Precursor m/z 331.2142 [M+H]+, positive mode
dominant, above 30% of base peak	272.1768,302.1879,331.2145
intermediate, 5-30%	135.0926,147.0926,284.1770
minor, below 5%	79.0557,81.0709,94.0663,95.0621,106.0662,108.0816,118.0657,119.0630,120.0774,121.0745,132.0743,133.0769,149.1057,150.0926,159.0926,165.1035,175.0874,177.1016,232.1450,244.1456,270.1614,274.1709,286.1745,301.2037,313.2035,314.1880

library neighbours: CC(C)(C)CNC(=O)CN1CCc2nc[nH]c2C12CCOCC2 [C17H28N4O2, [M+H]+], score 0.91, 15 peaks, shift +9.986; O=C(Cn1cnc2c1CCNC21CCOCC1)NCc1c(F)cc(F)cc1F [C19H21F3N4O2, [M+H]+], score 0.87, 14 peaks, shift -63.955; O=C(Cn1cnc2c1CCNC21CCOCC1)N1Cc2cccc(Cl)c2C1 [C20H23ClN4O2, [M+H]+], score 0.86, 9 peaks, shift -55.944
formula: C18H26N4O2
fragments: 302.1879 C17H24N3O2+, 272.1768 C16H22N3O+, 135.0926 C8H11N2+
smiles: O=C(Cn1cnc2c1CCNC21CCOCC1)NCC1CC=CC1
instrument: Bruker timsTOF Pro 2
collision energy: 20/40/60 eV combined
ccs: 187.4
